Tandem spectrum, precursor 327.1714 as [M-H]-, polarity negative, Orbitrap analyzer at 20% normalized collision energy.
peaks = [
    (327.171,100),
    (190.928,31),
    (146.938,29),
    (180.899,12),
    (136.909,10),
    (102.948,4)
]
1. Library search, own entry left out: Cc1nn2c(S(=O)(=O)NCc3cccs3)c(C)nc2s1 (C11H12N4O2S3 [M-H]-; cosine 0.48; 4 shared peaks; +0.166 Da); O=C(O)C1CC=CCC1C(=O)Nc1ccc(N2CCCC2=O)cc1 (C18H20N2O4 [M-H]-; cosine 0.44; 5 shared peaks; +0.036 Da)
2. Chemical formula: C19H24N2O3
3. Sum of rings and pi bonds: 9
